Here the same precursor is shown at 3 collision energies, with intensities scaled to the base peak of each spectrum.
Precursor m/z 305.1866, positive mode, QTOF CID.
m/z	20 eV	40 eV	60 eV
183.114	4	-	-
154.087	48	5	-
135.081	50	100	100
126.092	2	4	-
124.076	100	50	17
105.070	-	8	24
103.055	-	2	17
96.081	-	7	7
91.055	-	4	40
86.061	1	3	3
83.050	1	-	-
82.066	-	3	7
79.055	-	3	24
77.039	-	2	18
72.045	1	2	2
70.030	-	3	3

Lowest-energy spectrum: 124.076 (C7H10NO+) on top. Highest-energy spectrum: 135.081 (C9H11O+) on top.
ADDUCT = [M+H]+
FRAGMENTS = 154.087 C8H12NO2+; 135.081 C9H11O+; 124.076 C7H10NO+; 105.070 C8H9+; 103.055 C8H7+; 91.055 C7H7+; 79.055 C6H7+; 77.039 C6H5+
FORMULA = C17H24N2O3
SMILES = COc1ccc(CNC(=O)N2CCOCC2C2CC2)c(C)c1
